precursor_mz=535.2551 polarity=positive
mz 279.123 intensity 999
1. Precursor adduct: [2M+Na]+
2. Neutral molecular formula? C14H16N4O
3. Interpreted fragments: 279.123 C14H16N4NaO+
4. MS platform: Bruker timsTOF Pro 2
5. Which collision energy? 40 eV
6. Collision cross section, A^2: 223.8
